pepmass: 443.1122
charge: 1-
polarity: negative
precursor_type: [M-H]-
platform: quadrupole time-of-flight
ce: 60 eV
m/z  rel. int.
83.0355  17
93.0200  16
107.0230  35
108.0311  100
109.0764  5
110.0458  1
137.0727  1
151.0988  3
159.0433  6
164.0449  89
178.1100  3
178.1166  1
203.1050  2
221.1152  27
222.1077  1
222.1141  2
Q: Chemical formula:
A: C17H19F3N6O3S
Q: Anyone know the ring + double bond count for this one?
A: 10
Q: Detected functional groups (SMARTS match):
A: sulfonamide, benzene ring, trifluoromethyl
Q: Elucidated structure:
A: CC(C)CC(NS(=O)(=O)Cc1cccc(C(F)(F)F)c1)c1nc(-c2nnc[nH]2)no1
